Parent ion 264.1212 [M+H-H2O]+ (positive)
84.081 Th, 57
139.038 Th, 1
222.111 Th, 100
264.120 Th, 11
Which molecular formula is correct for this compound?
C12H18F3NO3
Loss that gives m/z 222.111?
C2H2O
Which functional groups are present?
carboxylic acid; amide; piperidine; trifluoromethyl
2D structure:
CC(CC(=O)N1CCCCC1CC(=O)O)C(F)(F)F
Name:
2-[1-(4,4,4-trifluoro-3-methylbutanoyl)piperidin-2-yl]acetic acid
Instrument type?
Bruker timsTOF Pro 2
Collision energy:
20 eV
Collision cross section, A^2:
148.7
